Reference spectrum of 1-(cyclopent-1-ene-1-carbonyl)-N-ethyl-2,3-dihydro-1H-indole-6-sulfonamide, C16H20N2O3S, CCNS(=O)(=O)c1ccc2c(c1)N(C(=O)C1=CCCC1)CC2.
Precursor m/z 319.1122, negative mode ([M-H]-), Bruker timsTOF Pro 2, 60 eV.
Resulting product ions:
peak_mz: [117.059,108.014,63.964,183.069,64.972,180.012,116.051,79.980,115.044,116.048,132.048,115.041]
I: [100,42,27,18,18,8,6,6,6,6,5,4]
Collision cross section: 175.7
